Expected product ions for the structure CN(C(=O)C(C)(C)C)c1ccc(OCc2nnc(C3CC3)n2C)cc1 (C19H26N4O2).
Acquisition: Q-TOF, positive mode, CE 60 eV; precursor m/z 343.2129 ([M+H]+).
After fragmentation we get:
strong (>30%): 81.0451 122.0721 136.0878
medium (5-30%): 68.0499 78.0340 82.0655 95.0608 96.0686 97.0644 110.0720 111.0799
weak (<5%): 96.0560 109.0637 121.0644 124.0879 134.0713 135.0800 257.1398
Ion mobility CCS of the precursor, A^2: 177.2
